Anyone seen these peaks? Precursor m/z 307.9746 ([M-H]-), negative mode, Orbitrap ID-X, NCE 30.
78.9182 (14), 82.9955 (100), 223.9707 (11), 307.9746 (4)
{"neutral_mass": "308.9823", "formula": "C13H12BrNOS", "precursor_ion": "C13H11BrNOS-", "groups": "amide, benzene ring, thiophene, aryl bromide", "smiles": "c1(C(=O)NC(C)c2ccc(Br)cc2)cccs1", "name": "N-[1-(4-bromophenyl)ethyl]thiophene-2-carboxamide"}
